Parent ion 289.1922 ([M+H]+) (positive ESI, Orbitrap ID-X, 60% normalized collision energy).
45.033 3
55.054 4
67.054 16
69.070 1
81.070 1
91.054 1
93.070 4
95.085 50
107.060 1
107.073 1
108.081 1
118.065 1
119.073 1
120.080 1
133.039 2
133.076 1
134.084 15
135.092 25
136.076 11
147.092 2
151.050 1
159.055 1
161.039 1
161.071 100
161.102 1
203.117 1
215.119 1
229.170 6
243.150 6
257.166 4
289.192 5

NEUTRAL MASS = 288.1838
CANDIDATE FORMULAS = C14H25FN2O3 (0.0 ppm), C10H24N8S (+1.6 ppm), C15H29O3P (-1.8 ppm), C16H29ClO2 (-2.4 ppm), C17H24N2O2 (+4.0 ppm)
FORMULA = C17H24N2O2
PRECURSOR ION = C17H25N2O2+
FRAGMENTS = 161.071 C9H9N2O+; 135.092 C8H11N2+; 134.084 C8H10N2+; 95.085 C7H11+; 67.054 C5H7+
SMILES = COCC1(C(=O)Nc2cnc3c(c2)CCC3)CCCCC1
